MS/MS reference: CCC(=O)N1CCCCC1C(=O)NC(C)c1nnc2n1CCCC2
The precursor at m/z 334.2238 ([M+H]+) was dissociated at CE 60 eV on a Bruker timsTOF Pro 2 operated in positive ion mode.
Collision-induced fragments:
+++ (> 30 %): [84.081 [C5H10N+]]
++ (5–30 %): [124.088 [C6H10N3+] 150.103 [C8H12N3+]]
+ (≤ 5 %): [108.056 [C5H6N3+] 109.064 [C7H9O+]]
Ion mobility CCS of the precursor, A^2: 179.7
